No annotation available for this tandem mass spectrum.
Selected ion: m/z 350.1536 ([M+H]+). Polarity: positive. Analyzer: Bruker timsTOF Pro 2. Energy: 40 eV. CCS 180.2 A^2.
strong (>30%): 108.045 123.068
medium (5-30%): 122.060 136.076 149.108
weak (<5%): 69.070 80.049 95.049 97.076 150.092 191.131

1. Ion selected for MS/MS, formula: C17H24N3O3S+
2. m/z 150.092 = C9H12NO+
3. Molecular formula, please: C17H23N3O3S
4. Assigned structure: c1(OC)ccc(N(C(C)C2CC2)S(=O)(=O)c2cn(C)c(C)n2)cc1
